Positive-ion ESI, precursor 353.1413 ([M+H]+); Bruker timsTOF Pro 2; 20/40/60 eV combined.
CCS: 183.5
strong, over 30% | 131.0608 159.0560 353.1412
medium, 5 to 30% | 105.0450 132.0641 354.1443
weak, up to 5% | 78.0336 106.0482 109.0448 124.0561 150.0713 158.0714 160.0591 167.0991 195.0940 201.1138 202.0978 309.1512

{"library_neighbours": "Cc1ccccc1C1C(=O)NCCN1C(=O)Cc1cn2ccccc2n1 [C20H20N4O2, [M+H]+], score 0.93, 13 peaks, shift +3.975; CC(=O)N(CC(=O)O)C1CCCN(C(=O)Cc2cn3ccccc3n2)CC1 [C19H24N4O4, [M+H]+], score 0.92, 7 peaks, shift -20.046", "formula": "C19H17FN4O2", "fragments": "201.1138 C11H13N4+; 131.0608 C8H7N2+; 124.0561 C7H7FN+", "smiles": "O=C1NCCN(C(=O)Cc2cn3ccccc3n2)C1c1ccccc1F"}
